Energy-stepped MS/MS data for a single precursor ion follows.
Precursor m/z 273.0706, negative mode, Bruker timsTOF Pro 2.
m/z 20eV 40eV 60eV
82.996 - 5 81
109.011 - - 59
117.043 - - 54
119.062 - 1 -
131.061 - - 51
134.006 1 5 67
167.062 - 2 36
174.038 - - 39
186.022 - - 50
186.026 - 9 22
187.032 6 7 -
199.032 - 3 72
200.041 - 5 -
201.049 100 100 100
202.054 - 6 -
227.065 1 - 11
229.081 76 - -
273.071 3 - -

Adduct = [M-H]-
Formula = C14H14N2O2S
Smiles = CC(C)c1nc(C=Cc2cccs2)ncc1C(=O)O
